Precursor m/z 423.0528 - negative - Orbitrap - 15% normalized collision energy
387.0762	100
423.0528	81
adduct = [M+Cl]-
neutral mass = 388.0841
candidate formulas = C17H16N4O5S (-1.9 ppm), C14H18Cl2F4N4 (-2.7 ppm), C10H21F4N2O5PS (-2.8 ppm); 95 CHNOPSFCl formulas within 5 ppm
formula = C17H16N4O5S
fragments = 387.0762 C17H15N4O5S-
smiles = Cn1c(=O)c2c(nc(S(C)(=O)=O)n2C)n(CC#Cc2cccc(O)c2)c1=O
